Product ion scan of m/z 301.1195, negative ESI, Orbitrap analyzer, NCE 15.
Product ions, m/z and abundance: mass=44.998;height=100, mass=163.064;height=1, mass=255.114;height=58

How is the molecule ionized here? [M+HCOO]-
Uncharged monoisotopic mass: 256.1212
Q: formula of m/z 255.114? C15H15N2O2-
Can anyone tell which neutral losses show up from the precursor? CH2O2 (formic acid from the adduct) to 255.114
What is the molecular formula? C15H16N2O2
SMILES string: N(C(=O)CC)c1cccc(OCc2cccnc2)c1
